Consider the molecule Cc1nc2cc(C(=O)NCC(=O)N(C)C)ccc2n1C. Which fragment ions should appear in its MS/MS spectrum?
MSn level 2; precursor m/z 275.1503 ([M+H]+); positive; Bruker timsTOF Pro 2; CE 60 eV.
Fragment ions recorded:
 ProductMz  Rel. Int.        ion
--------------------------------
  146.0845        100   C9H10N2+
  145.0765         27    C9H9N2+
  104.0501         13
  131.0612         10    C8H7N2+
  130.0532          8    C8H6N2+
  202.0982          4 C11H12N3O+
   77.0390          3      C6H5+
CCS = 172.6
